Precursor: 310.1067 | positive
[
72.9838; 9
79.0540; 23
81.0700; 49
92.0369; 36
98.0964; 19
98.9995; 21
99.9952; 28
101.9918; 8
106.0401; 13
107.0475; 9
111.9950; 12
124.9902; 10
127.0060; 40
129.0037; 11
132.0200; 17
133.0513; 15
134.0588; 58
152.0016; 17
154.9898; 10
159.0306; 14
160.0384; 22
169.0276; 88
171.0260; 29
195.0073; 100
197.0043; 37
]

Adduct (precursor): [M+H]+
Monoisotopic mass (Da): 309.0993
Formula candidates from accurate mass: C13H16ClN5O2 (+0.6 ppm), C8H13F2N7O4 (-0.9 ppm), C13H18F3NO2S (-5.2 ppm), C16H20FNS2 (-8.7 ppm), C12H17F2NO6 (-9.6 ppm); 48 CHNOPSFCl formulas within 10 ppm
Formula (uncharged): C13H16ClN5O2
Which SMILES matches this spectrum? O=C(Nc1nc2ccc(Cl)cn2n1)NC1CCCCC1O
Instrument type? Bruker timsTOF Pro 2
Which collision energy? 60 eV
Collision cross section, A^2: 170.4
